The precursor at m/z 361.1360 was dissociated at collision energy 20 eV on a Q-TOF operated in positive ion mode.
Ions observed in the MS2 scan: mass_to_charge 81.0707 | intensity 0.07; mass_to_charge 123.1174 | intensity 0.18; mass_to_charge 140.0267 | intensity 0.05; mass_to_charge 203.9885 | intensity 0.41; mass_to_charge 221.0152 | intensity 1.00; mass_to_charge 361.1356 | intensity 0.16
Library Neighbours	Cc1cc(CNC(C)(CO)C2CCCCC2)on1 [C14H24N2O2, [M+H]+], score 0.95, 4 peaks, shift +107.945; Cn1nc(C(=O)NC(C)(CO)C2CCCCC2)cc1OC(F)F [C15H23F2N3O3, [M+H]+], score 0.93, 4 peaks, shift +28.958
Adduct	[M+H]+
Neutral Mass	360.1274
Formula	C16H25ClN2O3S
Fragments	203.9885 C7H7ClNO2S+; 123.1174 C9H15+; 81.0707 C6H9+
Smiles	OCC(C)(NCc1ccc(S(N)(=O)=O)c(Cl)c1)C1CCCCC1
